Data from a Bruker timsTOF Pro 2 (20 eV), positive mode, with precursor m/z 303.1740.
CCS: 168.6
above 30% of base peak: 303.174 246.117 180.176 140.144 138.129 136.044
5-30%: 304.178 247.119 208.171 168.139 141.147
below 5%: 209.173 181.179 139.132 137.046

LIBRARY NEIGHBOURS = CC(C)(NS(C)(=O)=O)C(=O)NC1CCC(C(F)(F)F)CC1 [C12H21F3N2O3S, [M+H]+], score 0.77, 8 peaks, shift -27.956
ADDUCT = [M+H]+
CANDIDATE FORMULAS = C14H26N2O3S (+1.0 ppm), C14H24ClFN4 (-2.1 ppm), C19H23FO2 (-4.9 ppm); 20 CHNOPSFCl formulas within 10 ppm
FORMULA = C14H26N2O3S
GROUPS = amide, sulfonamide, piperidine
NAME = N-(1-{8-azaspiro[4.5]decan-8-yl}-2-methyl-1-oxopropan-2-yl)methanesulfonamide
SMILES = CC(C)(NS(C)(=O)=O)C(=O)N1CCC2(CCCC2)CC1
